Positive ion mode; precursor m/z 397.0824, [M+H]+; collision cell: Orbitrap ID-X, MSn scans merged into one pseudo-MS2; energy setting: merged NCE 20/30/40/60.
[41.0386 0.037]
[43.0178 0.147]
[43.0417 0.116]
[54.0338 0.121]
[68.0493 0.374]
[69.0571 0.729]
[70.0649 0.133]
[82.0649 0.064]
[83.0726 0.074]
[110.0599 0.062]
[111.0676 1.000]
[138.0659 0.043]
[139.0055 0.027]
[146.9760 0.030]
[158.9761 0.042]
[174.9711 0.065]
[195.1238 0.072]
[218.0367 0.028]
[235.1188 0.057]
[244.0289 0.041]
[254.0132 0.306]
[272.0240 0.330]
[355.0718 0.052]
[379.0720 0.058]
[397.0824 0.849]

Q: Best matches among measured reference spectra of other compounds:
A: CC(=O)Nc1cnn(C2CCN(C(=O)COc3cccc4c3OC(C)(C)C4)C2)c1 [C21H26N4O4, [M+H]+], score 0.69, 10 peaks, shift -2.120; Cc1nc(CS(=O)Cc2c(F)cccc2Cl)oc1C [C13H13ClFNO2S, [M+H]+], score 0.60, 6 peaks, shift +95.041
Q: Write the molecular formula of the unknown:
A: C17H18Cl2N4O3
Q: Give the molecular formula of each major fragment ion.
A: 272.0240 C12H12Cl2NO2+, 254.0132 C12H10Cl2NO+, 70.0649 C4H8N+, 69.0571 C4H7N+, 68.0493 C4H6N+, 54.0338 C3H4N+, 43.0417 C2H5N+, 43.0178 C2H3O+
Q: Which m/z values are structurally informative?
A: 70.0649 = pyrrolinium (proline/pyrrolidine immonium)
Q: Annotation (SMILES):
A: CC(=O)Nc1cnn(C2CCN(C(=O)COc3ccc(Cl)cc3Cl)C2)c1
